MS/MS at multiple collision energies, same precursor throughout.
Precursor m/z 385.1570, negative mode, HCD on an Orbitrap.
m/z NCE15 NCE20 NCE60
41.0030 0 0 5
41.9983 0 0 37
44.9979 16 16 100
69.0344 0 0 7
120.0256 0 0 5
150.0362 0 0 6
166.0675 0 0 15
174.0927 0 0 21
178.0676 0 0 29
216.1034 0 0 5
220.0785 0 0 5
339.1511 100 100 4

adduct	[M+HCOO]-
fragments	339.1511 C20H20FN2O2-, 178.0676 C10H9FNO-, 174.0927 C11H12NO-, 166.0675 C9H9FNO-, 41.9983 CNO-
formula	C20H21FN2O2
smiles	Cc1ccc(CN2CC(C(=O)CNc3ccc(F)cc3)CC2=O)cc1
